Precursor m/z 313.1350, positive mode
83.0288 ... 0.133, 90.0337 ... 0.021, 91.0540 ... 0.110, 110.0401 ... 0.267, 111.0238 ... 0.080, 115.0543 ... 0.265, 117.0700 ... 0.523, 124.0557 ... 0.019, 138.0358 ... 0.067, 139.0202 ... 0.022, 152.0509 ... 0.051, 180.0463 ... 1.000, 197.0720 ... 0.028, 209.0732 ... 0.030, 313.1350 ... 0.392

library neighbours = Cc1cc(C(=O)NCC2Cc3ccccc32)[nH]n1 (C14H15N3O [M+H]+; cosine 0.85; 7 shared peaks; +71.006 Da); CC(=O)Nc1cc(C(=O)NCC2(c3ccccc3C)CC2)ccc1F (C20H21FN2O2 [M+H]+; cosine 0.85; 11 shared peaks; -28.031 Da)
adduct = [M+H-H2O]+
neutral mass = 330.1380
formula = C18H19FN2O3
diagnostic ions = 91.0540 = benzyl/tropylium
smiles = c1ccccc1CC(O)CNC(=O)c1cc(NC(C)=O)ccc1F
instrument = Bruker timsTOF Pro 2
collision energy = stepped 20/40/60 eV
ccs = 169.5
